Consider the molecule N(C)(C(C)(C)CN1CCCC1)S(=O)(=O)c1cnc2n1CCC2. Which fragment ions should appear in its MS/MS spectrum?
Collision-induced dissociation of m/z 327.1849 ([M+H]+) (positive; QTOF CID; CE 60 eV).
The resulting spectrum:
TALL: 126.1285 111.1049 96.0815
MEDIUM: 110.0972 84.0817 70.0662
SHORT: 124.1128 83.0743 82.0662
CCS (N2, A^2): 170.4
